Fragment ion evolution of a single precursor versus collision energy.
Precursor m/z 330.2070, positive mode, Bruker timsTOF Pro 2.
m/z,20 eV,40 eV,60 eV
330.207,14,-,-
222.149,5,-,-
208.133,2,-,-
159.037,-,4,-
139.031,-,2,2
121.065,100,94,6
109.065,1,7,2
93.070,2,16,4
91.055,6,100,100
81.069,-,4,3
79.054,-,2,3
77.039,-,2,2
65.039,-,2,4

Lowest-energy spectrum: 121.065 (C8H9O+) on top. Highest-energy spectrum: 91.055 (C7H7+) on top.
Adduct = [M+H]+
Fragments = 121.065 C8H9O+, 93.070 C7H9+, 91.055 C7H7+
Formula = C20H27NO3
Smiles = COc1ccccc1CN(CC1CCCO1)C(=O)C1C2CCCC21
